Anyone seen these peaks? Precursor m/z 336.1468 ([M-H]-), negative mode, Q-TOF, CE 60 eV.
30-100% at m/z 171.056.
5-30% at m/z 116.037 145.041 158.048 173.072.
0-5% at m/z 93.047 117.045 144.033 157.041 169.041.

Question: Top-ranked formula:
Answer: C18H19N5O2
Question: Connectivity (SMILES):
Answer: Cc1nccc(C(C)NC(=O)CCc2nc3ccccc3c(=O)[nH]2)n1
